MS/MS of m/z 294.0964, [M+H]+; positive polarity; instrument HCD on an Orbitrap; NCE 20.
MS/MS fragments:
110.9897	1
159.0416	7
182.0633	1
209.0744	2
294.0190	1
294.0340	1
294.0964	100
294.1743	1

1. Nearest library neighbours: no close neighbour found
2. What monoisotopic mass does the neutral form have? 293.0888
3. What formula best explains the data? C13H10F3N5
4. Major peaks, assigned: 159.0416 C8H6F3+
5. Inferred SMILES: FC(F)(F)c1cccc(CNc2ncnc3[nH]ncc23)c1
